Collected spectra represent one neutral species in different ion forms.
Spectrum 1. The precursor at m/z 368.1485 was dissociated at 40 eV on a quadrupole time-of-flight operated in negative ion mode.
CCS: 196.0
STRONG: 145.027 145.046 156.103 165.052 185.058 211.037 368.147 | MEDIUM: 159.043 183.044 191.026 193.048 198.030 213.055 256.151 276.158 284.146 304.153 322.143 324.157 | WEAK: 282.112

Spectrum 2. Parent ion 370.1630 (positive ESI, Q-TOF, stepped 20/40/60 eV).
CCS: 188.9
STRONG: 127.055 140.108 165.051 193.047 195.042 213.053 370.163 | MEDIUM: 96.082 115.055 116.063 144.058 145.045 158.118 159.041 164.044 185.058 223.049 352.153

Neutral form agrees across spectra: 369.1558 from 368.1485 as [M-H]-; 369.1557 from 370.1630 as [M+H]+.
1. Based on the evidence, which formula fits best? C19H22F3NO3
2. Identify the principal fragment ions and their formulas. from the [M+H]+ precursor, 213.053 C11H8F3O+; 195.042 C11H6F3+; 193.047 C11H7F2O+; 165.051 C10H7F2+; 140.108 C8H14NO+
3. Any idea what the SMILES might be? O=C(O)CCC1CCCN(C(=O)C2CC2c2ccc(C(F)(F)F)cc2)C1
